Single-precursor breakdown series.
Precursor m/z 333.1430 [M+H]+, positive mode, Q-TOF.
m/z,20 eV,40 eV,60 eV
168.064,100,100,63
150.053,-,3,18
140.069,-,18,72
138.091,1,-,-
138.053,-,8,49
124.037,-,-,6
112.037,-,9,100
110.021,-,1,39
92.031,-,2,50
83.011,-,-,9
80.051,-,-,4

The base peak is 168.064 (C6H9F3NO+) when the collision energy is low and 112.037 (C3H5F3N+) when it is high.
{"formula": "C15H19F3N2O3", "smiles": "CCc1ccc(O)c(NC(=O)C2COCCN2CC(F)(F)F)c1"}
